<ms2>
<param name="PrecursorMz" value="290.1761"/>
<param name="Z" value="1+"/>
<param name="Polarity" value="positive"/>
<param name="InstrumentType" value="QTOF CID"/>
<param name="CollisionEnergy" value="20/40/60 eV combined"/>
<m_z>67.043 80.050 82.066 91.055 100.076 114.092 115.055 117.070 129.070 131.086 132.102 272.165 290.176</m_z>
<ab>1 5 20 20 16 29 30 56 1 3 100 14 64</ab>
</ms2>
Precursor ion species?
[M+H]+
Ion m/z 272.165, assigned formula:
C17H22NO2+
Hallmark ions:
91.055 = benzyl/tropylium
Molecular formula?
C17H23NO3
Rings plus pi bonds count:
7
Q: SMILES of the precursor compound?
COC1CC(CO)N(C(=O)CCC=Cc2ccccc2)C1
Identity:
1-[(2S,4S)-2-(hydroxymethyl)-4-methoxypyrrolidin-1-yl]-5-phenylpent-4-en-1-one
